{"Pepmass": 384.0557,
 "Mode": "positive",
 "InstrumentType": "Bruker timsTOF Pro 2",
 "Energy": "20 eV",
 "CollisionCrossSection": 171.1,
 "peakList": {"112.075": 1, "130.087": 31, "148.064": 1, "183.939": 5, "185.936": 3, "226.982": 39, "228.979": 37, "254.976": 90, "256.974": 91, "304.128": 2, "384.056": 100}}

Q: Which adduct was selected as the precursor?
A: [M+H]+
Q: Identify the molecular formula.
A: C15H18BrN3O4
Q: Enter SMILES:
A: CN(CC(=O)N1CCC(C(=O)O)CC1)C(=O)c1ccncc1Br
